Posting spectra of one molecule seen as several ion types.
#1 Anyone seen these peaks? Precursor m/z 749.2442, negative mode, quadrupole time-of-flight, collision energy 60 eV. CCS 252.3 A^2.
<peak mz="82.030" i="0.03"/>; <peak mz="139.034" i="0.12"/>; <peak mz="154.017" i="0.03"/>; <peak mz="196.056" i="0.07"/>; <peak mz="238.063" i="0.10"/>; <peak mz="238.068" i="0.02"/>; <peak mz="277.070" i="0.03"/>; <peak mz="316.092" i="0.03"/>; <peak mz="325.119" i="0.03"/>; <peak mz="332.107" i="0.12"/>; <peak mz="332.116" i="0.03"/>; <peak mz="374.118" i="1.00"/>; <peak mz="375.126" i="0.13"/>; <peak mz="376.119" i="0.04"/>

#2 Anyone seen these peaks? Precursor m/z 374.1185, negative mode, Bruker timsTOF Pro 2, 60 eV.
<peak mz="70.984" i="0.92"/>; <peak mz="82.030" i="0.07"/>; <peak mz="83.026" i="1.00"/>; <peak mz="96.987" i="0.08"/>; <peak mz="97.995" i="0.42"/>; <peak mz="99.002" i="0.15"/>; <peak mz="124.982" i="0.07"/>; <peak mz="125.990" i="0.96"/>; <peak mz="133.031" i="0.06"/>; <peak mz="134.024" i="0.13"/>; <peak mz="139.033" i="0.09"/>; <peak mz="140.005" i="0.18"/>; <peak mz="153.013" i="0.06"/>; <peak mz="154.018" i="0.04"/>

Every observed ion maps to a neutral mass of 375.1257 from 749.2442 as [2M-H]-, 375.1258 from 374.1185 as [M-H]-.
Molecular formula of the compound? C18H21N3O4S. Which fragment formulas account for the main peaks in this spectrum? from the [2M-H]- precursor, 374.118 C18H20N3O4S-, 139.034 C6H7N2S-. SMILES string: COc1ccc(CN(C(=O)c2csc(NC(C)=O)n2)C2CC2)c(OC)c1.
